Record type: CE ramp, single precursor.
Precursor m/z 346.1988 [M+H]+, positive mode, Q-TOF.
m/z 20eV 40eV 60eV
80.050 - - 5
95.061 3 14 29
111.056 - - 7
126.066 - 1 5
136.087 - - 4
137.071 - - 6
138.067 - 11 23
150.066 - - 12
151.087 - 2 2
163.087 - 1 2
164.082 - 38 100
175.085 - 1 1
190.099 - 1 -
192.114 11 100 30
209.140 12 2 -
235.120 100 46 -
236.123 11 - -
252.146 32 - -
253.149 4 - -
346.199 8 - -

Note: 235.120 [C11H15N4O2+] is the top peak at low CE, replaced by 164.082 [C8H10N3O+] once the energy is high.
1. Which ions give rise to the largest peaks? 252.146 C11H18N5O2+, 235.120 C11H15N4O2+, 209.140 C10H17N4O+, 192.114 C10H14N3O+, 164.082 C8H10N3O+, 150.066 C7H8N3O+, 138.067 C6H8N3O+, 95.061 C5H7N2+
2. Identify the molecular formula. C16H23N7O2
3. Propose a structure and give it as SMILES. Cc1n[nH]cc1CNC(=O)NC1CCCN(c2nccn(C)c2=O)C1
4. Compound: 3-[(3-methyl-1H-pyrazol-4-yl)methyl]-1-[1-(4-methyl-3-oxo-3,4-dihydropyrazin-2-yl)piperidin-3-yl]urea
